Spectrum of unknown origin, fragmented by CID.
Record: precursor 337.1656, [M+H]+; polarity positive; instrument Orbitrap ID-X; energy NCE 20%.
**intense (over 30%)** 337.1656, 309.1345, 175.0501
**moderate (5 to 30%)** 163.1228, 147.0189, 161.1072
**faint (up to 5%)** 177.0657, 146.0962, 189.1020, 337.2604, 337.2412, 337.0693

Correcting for [M+H]+, the parent compound comes out at 337.1656 - 1.0073 = 336.1583 Da.
Candidates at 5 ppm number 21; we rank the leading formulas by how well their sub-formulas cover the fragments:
C19H20N4O2 -0.9 ppm, 100%
C11H22ClFN8O -1.8 ppm, 89%
C9H18F2N10O2 +0.3 ppm, 68%
C10H22FN8O2P -1.2 ppm, 68%
Taking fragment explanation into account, C19H20N4O2 ranks highest (-0.9 ppm; RDBE 12).
MS2 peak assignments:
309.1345 C17H17N4O2+, loss of ethylene (C2H4)
175.0501 C9H7N2O2+, loss of C10H14N2
163.1228 C10H15N2+, loss of C9H6N2O2
161.1072 C10H13N2+, loss of C9H8N2O2
147.0189 C7H3N2O2+, loss of C12H18N2
Substructures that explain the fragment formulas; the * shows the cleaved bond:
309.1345 *c1noc2ncc(C(=O)N3CCC(c4ccccn4)CC3)cc12
175.0501 *C(=O)c1cnc2onc(CC)c2c1
163.1228 *N1CCC(c2ccccn2)CC1
161.1072 *N1CCC(c2ccccn2)CC1
Formula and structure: C19H20N4O2; CCc1noc2ncc(C(=O)N3CCC(c4ccccn4)CC3)cc12
